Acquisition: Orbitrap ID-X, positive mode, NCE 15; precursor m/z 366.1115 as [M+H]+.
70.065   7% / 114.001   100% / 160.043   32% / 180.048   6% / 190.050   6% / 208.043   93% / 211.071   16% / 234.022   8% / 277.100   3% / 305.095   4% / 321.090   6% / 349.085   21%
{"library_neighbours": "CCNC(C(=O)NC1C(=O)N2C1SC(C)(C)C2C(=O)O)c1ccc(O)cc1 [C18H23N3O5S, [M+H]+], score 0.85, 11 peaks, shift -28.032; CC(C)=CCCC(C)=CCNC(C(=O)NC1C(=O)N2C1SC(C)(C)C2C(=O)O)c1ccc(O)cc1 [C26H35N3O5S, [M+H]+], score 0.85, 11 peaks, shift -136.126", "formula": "C16H19N3O5S", "fragments": "349.085 C16H17N2O5S+, 211.071 C9H11N2O4+, 208.043 C10H10NO2S+, 160.043 C6H10NO2S+, 114.001 C4H4NOS+", "class": "Beta lactams", "np_class": "Amino acids and Peptides > β-lactams > Penicillins", "smiles": "O=C1C(NC(=O)C(N)c2ccc(O)cc2)C2SC(C)(C)C(C(=O)O)N12", "name": "amoxicillin", "reported_from": "Podophyllum peltatum, Arundo donax"}
